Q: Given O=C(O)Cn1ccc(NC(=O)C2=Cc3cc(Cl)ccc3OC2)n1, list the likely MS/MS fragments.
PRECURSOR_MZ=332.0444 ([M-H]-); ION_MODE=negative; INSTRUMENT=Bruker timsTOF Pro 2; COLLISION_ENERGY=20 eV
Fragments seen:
- 126.9951   57% C6H4ClO-
- 148.0514   69% C7H6N3O-
- 165.0106   48% C9H6ClO-
- 167.0269   8% C9H8ClO-
- 193.0062   28% C10H6ClO2-
- 208.0169   87% C10H7ClNO2-
- 218.0375   46%
- 243.0338   11% C13H8ClN2O-
- 245.0484   27%
- 246.0334   12%
- 252.0777   22% C14H10N3O2-
- 259.0276   52% C13H8ClN2O2-
- 261.0427   50%
- 286.0383   8% C14H9ClN3O2-
- 288.0544   100% C14H11ClN3O2-
- 332.0435   46% C15H11ClN3O4-
